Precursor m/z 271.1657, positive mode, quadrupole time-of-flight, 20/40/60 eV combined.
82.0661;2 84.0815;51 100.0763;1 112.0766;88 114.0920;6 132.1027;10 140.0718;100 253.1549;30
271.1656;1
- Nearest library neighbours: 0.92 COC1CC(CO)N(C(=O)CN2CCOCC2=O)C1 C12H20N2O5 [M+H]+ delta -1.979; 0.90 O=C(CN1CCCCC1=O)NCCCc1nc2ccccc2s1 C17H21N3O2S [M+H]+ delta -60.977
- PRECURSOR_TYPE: [M+H]+
- Exact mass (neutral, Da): 270.1580
- Formula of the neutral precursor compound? C13H22N2O4
- For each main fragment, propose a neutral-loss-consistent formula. 253.1549 C13H21N2O3+; 140.0718 C7H10NO2+; 132.1027 C6H14NO2+; 114.0920 C6H12NO+; 112.0766 C6H10NO+; 84.0815 C5H10N+
- SMILES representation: COC1CC(CO)N(C(=O)CN2CCCCC2=O)C1
